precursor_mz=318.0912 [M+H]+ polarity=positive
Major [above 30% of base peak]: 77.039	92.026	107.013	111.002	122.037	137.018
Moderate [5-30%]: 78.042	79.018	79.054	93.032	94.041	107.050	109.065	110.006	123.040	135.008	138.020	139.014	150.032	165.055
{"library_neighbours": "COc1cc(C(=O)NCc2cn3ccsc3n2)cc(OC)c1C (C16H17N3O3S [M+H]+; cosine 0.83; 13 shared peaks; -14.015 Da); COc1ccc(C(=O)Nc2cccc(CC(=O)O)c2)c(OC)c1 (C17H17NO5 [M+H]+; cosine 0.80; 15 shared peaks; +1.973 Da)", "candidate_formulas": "C15H15N3O3S (+1.6 ppm), C13H20NO4PS (-3.6 ppm), C18H11F4N (+3.7 ppm), C12H14ClF2N5O (-5.0 ppm), C13H14F3N3OS (+9.3 ppm); 59 CHNOPSFCl formulas within 10 ppm", "formula": "C15H15N3O3S", "fragments": "165.055 C9H9O3+; 137.018 C6H5N2S+; 77.039 C6H5+", "diagnostic_ions": "77.039 = phenyl", "smiles": "COc1ccc(OC)c(C(=O)NCc2cn3ccsc3n2)c1", "name": "N-({imidazo[2,1-b][1,3]thiazol-6-yl}methyl)-2,5-dimethoxybenzamide", "instrument": "Bruker timsTOF Pro 2", "collision_energy": "60 eV", "ccs": "175.1"}
